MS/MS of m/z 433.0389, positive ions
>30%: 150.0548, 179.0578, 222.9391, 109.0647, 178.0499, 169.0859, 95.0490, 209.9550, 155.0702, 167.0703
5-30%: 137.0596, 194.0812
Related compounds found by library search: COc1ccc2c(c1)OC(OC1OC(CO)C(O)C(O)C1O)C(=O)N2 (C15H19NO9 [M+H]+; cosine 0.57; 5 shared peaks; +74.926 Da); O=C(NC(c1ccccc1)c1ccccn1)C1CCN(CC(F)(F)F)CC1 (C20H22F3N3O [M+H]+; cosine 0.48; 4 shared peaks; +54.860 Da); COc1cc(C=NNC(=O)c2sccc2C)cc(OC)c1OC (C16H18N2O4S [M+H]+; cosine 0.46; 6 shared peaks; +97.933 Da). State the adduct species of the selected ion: [M+H]+. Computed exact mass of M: 432.0321. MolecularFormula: C19H17BrN2O5. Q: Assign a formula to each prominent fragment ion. 222.9391 C9H4BrO2+; 209.9550 C8H5BrNO+; 179.0578 C9H9NO3+; 178.0499 C9H8NO3+; 169.0859 C9H13O3+; 155.0702 C8H11O3+; 150.0548 C8H8NO2+; 109.0647 C7H9O+. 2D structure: Brc1ccc2oc(C(=O)NN=Cc3c(OC)cc(OC)cc3OC)cc2c1. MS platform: Orbitrap ID-X. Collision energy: NCE 60%.
